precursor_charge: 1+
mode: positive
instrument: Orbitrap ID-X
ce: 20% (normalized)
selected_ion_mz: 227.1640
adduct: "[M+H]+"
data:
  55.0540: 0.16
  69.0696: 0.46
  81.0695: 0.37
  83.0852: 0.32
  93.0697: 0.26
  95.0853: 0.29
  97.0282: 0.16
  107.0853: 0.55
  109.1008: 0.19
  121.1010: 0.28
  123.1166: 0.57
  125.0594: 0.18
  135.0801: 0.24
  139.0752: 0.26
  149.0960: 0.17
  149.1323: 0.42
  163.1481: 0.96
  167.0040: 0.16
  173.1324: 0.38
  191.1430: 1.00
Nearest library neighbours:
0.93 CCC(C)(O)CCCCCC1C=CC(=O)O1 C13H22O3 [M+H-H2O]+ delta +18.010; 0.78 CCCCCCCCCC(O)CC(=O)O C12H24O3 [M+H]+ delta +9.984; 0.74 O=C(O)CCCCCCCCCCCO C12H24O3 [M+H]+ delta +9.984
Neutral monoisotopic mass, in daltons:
226.1569
Candidate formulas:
C13H22O3 (-0.8 ppm)
Formula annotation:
C13H22O3
Annotated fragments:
191.1430 C13H19O+, 163.1481 C12H19+, 123.1166 C9H15+, 107.0853 C8H11+, 69.0696 C5H9+
What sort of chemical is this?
Fatty Acyls / Fatty alcohols
Output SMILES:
CC(O)C(C)CCCCCC1C=CC(=O)O1
Can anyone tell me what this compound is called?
(2S)-2-[(6S)-7-hydroxy-6-methyloctyl]-2H-furan-5-one
Biological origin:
Streptomyces albidoflavus, Streptomyces koyangensis, Streptomyces coelicolor
